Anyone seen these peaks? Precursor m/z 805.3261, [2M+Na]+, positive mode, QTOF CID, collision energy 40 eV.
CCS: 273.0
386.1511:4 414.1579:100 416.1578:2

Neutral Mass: 391.1678
Formula: C18H25N5O3S
Smiles: CCC(C)NC(=O)c1nnn(-c2cccc3c2CCN(S(C)(=O)=O)C3)c1C
